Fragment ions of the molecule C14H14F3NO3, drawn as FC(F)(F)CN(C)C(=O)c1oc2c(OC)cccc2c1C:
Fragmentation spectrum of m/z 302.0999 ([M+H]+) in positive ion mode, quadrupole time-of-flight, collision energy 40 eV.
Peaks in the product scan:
[77.0392,24]
[90.0359,536]
[103.0545,189] C8H7+
[105.0708,22]
[118.0417,94] C8H6O+
[131.0494,25] C9H7O+
[133.0655,335]
[140.0325,514] C4H5F3NO+
[146.0364,38] C9H6O2+
[161.0603,55]
[174.0317,119]
[189.0554,1000] C11H9O3+
[267.0701,21] C13H11F2NO3+
Ion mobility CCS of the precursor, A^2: 160.5
